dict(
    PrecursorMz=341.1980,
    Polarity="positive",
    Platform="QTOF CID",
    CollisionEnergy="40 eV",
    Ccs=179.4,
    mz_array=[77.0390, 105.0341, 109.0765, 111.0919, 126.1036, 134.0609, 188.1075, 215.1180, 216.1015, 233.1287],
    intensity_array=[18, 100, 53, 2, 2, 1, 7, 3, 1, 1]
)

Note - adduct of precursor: [M+H]+. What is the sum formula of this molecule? C19H24N4O2. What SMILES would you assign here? CCc1cc(CNC(=O)C2CCN(C(=O)c3ccccc3)CC2)[nH]n1.
